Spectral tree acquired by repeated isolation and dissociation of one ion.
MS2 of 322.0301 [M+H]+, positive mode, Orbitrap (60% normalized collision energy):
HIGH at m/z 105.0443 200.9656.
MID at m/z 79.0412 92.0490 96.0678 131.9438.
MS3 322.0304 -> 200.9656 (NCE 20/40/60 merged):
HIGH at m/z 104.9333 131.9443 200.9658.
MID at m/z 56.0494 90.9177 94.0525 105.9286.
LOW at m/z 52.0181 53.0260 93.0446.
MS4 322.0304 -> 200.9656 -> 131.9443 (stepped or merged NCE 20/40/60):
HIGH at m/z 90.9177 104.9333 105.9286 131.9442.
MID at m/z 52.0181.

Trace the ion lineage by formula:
C12H13BrN5O+ -(C6H7N3)-> C6H6BrN2O+
Predicted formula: C12H12BrN5O
Which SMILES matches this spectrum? Cc1nn(C)c(C(=O)NN=Cc2cccnc2)c1Br
